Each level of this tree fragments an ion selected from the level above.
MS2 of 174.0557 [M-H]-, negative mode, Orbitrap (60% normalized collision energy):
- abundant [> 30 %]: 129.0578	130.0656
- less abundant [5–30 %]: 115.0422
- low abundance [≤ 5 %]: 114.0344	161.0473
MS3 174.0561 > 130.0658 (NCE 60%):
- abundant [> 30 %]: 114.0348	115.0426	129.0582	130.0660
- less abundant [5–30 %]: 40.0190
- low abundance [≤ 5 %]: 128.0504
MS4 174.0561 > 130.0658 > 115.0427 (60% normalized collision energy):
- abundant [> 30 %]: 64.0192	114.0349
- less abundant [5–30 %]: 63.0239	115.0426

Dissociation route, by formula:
C10H8NO2- -(CO2)-> C9H8N- -(CH3)-> C8H5N-
FORMULA	C10H9NO2
SMILES	Cc1ccc2[nH]c(C(=O)O)cc2c1
